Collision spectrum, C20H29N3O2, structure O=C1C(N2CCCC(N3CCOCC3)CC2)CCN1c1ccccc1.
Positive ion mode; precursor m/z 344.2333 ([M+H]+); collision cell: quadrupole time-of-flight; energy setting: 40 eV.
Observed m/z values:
# >30%
257.1651 [C16H21N2O+] 203.1187 [C12H15N2O+] 124.1129 [C8H14N+]
# 5-30%
229.1342 [C14H17N2O+] 175.1237 [C11H15N2+] 106.0660 [C7H8N+] 189.1027 [C11H13N2O+]
# <5%
160.0764 [C10H10NO+] 126.1284 [C8H16N+] 229.1706 [C15H21N2+] 100.0767 [C5H10NO+]
